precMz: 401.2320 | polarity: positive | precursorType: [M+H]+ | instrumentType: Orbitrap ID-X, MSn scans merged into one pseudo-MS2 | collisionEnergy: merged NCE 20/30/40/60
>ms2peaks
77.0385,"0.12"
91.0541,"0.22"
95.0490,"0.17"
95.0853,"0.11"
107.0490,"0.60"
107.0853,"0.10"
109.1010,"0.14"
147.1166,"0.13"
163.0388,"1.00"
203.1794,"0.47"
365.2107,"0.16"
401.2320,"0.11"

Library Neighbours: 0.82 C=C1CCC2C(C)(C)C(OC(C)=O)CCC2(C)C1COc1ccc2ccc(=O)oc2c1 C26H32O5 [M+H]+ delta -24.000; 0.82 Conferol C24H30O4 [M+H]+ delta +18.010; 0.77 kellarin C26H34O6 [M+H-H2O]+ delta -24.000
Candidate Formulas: C24H32O5 (-0.6 ppm), C16H34ClFN4O4 (-1.3 ppm), C17H30ClFN8 (-4.7 ppm); 33 CHNOPSFCl formulas within 5 ppm
Formula: C24H32O5
Diagnostic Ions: 77.0385 = phenyl
Class: Phenylpropanoids and polyketides / Coumarins and derivatives
Smiles: CC1(O)CCC2C(C)(C)C(O)CCC2(C)C1COc1ccc2ccc(=O)oc2c1
Name: 7-[(2,6-dihydroxy-2,5,5,8a-tetramethyl-3,4,4a,6,7,8-hexahydro-1H-naphthalen-1-yl)methoxy]chromen-2-one
